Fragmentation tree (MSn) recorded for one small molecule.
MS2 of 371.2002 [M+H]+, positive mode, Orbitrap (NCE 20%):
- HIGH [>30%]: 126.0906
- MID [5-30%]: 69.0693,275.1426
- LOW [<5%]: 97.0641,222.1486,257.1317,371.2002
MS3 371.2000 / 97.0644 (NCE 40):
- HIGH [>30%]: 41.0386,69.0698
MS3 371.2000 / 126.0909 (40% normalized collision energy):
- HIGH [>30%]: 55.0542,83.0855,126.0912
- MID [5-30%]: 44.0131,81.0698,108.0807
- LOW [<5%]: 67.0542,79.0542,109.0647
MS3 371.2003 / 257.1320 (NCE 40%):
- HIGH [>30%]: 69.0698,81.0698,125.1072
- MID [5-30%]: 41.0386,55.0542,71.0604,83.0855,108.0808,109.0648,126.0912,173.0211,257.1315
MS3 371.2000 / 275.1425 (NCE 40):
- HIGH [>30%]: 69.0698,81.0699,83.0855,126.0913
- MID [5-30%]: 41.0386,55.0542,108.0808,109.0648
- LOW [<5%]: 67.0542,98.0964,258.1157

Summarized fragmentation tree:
C18H31N2O4S+, minus C12H22N2O3S gives C6H9O+
C18H31N2O4S+, minus C11H19NO3S gives C7H12NO+
C18H31N2O4S+, minus C6H10O2 gives C12H21N2O2S+
C18H31N2O4S+, minus C6H8O gives C12H23N2O3S+
Provide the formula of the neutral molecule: C18H30N2O4S. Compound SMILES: O=C(NC1CCC(C(=O)NS(=O)(=O)CC2CCC2)CC1)C1CCCC1. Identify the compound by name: N-cyclobutylmethanesulfonyl-4-cyclopentaneamidocyclohexane-1-carboxamide.
